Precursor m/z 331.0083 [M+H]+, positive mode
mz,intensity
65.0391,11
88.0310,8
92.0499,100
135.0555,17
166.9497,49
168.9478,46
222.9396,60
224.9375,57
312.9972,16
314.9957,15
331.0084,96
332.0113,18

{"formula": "C15H11BrN2O2", "fragments": "312.9972 C15H10BrN2O+; 222.9396 C9H4BrO2+; 166.9497 C7H4Br+; 135.0555 C7H7N2O+; 92.0499 C6H6N+; 88.0310 C7H4+", "groups": "amide; benzene ring; pyridine; furan; aryl bromide", "smiles": "c12cccc(Br)c1oc(C(=O)Nc1cccc(C)n1)c2", "instrument": "Bruker timsTOF Pro 2", "collision_energy": "stepped 20/40/60 eV", "ccs": "165.9"}
